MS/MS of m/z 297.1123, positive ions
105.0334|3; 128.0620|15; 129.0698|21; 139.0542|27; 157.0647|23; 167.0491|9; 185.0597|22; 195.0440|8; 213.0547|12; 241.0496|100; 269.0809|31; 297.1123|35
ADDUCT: [M+H-H2O]+
NEUTRAL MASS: 314.1154
FORMULA: C18H18O5
FRAGMENTS: 269.0809 C16H13O4+; 241.0496 C14H9O4+; 213.0547 C13H9O3+; 195.0440 C13H7O2+; 105.0334 C7H5O+
NEUTRAL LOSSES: C2H4 (ethylene) to 269.0809
DIAGNOSTIC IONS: 105.0334 = benzoyl
GROUPS: carboxylic acid, ketone, benzene ring
SMILES: CCOc1ccc(C(=O)c2ccccc2C(=O)O)cc1OCC
NAME: 2-(3,4-diethoxybenzoyl)benzoic Acid
INSTRUMENT: Orbitrap ID-X, MSn scans merged into one pseudo-MS2
COLLISION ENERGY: merged NCE 20/30/40/60
